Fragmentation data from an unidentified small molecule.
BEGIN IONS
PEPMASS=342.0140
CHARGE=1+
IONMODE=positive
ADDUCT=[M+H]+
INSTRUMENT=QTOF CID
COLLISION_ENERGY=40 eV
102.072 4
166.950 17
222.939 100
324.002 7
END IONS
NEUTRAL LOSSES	H2O (water) to 324.002
FORMULA	C14H13BrFNO3
RDBE	8
SMILES	O=C(c1cc2cc(Br)ccc2o1)N1CC(F)CC1CO
